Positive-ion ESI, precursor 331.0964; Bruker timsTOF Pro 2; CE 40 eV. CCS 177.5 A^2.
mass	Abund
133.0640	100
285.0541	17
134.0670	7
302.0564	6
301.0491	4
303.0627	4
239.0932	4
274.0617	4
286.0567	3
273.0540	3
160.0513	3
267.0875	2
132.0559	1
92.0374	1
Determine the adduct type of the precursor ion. [M+H]+. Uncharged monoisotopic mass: 330.0884. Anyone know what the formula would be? C16H15ClN4O2. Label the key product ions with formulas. 303.0627 C14H12ClN4O2+; 302.0564 C14H11ClN4O2+; 301.0491 C14H10ClN4O2+; 285.0541 C14H10ClN4O+; 239.0932 C13H11N4O+. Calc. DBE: 11. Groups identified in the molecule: amide; benzene ring; pyridine; imidazole; aryl chloride. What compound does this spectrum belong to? N-(3-chloro-2-ethoxyphenyl)-2-methyl-3H-imidazo[4,5-b]pyridine-6-carboxamide. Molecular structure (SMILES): CCOc1c(Cl)cccc1NC(=O)c1cnc2[nH]c(C)nc2c1.
